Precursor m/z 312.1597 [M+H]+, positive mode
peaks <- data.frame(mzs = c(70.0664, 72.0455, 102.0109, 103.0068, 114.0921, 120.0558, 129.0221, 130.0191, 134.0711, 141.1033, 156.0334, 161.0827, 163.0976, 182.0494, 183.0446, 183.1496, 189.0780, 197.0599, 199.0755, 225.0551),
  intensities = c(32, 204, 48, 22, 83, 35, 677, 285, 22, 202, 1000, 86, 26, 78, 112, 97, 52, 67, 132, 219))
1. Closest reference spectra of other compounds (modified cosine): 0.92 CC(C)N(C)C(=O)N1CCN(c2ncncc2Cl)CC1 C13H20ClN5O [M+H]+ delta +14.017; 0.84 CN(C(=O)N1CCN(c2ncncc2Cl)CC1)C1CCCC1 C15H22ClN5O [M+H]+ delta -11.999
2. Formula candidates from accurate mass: C11H25N3O5S (+3.0 ppm), C14H22ClN5O (+3.6 ppm), C17H20F3NO (+8.8 ppm), C15H17N7O (+9.5 ppm); 29 CHNOPSFCl formulas within 10 ppm
3. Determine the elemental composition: C14H22ClN5O
4. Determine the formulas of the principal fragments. 225.0551 C9H10ClN4O+; 199.0755 C8H12ClN4+; 183.1496 C10H19N2O+; 183.0446 C7H8ClN4+; 161.0827 C8H9N4+; 156.0334 C6H7ClN3+; 141.1033 C7H13N2O+; 72.0455 C3H6NO+
5. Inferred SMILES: CCN(C(=O)N1CCN(c2ncncc2Cl)CC1)C(C)C
6. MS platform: Bruker timsTOF Pro 2
7. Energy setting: 40 eV
